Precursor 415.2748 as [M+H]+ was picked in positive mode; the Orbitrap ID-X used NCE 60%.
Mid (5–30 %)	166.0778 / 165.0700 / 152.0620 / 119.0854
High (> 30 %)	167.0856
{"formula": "C28H34N2O", "fragments": "167.0856 C13H11+, 166.0778 C13H10+, 165.0700 C13H9+, 119.0854 C9H11+", "smiles": "c1ccc(CCCN2CCN(CCOC(c3ccccc3)c3ccccc3)CC2)cc1"}
